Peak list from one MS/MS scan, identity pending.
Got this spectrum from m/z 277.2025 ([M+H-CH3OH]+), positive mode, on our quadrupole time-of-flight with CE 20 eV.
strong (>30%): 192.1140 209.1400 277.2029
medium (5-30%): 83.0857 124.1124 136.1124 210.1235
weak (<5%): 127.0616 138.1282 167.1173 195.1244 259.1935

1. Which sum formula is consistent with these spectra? C16H28N4O2
2. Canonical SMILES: n1nn(CC2CCCC2)c(C)c1C(=O)NCC(C)(CC)OC
3. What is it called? 1-(cyclopentylmethyl)-N-(2-methoxy-2-methylbutyl)-5-methyl-1H-1,2,3-triazole-4-carboxamide
